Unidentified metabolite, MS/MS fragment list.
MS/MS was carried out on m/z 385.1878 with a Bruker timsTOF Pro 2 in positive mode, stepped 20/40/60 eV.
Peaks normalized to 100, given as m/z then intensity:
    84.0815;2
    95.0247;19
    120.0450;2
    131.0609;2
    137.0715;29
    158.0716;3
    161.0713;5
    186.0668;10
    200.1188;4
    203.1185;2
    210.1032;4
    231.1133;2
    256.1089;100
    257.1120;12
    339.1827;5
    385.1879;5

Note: [M+H]+ assumed; M = 385.1878 - 1.0073 = 384.1805 Da.
We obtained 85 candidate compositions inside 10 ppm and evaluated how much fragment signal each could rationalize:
C11H26FN8O4P +1.7 ppm, 82%
C20H24N4O4 +2.0 ppm, 93%
C10H22F2N10O4 +3.0 ppm, 82%
C16H28F3N2O3P +4.1 ppm, 83%
C11H29N8O3PS -4.1 ppm, 85%
Given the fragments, C20H24N4O4 is the most plausible formula (+2.0 ppm; RDBE 11).
Subformula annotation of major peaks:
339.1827 C19H23N4O2+, loss of formic acid (or H2O + CO) (CH2O2)
256.1089 C14H14N3O2+, loss of C6H11NO2
210.1032 C13H12N3+, loss of C7H13NO4
200.1188 C12H14N3+, loss of C8H11NO4
186.0668 C10H8N3O+, loss of C10H17NO3
161.0713 C9H9N2O+, loss of C11H16N2O3
137.0715 C7H9N2O+, loss of C13H16N2O3
95.0247 C4H3N2O+, loss of C16H22N2O3
Proposed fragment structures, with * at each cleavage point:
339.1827 *C1CCCCN1C(=O)c1cccc(NC(=O)c2ccn(C(C)C)n2)c1
256.1089 *C(=O)c1cccc(NC(=O)c2ccn(C(C)C)n2)c1
186.0668 *c1cccc(NC(=O)c2ccn(*)n2)c1
137.0715 *C(=O)c1ccn(C(C)C)n1
The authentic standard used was 1-{3-[1-(propan-2-yl)-1H-pyrazole-3-amido]benzoyl}piperidine-2-carboxylic acid, C20H24N4O4, SMILES OC(=O)C1CCCCN1C(=O)c1cccc(NC(=O)c2ccn(C(C)C)n2)c1.
